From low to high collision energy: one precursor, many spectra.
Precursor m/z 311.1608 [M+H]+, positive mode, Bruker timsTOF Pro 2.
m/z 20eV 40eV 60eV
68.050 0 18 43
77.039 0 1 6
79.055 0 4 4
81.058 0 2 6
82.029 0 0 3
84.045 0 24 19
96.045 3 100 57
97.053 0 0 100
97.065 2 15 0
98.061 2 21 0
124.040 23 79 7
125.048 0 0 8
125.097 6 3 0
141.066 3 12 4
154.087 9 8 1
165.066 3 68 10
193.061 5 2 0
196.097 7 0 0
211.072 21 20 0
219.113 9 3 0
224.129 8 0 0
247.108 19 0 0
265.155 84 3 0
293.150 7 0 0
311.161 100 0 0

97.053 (C5H7NO+) becomes the base peak at high energy, while 311.161 (C15H23N2O5+) holds that role at low energy.
{"formula": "C15H22N2O5", "smiles": "CCOC1CC(NC(=O)c2oc(C)nc2C)(C(=O)O)C1(C)C"}
